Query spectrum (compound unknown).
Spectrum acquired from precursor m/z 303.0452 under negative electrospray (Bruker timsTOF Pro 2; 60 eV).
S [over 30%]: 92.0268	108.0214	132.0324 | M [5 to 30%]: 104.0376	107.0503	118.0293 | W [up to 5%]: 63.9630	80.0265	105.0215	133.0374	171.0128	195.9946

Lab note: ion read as [M-H]-, so M = 303.0452 + 1.0073 = 304.0525 Da.
Taking C14H12N2O4S from the 69 candidates at 10 ppm (+2.3 ppm error, RDBE 10).
Explained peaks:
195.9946 C7H4N2O3S-, loss of C7H7O
171.0128 C7H7O3S-, loss of C7H4N2O
118.0293 C7H4NO-, loss of C7H7NO3S
107.0503 C7H7O-, loss of C7H4N2O3S
104.0376 C6H4N2-, loss of C8H7O4S
92.0268 C6H4O-, loss of C8H7N2O3S
63.9630 O2S-, loss of C14H11N2O2
The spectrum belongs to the C14H12N2O4S compound COc1ccc(S(=O)(=O)Nc2noc3ccccc23)cc1.
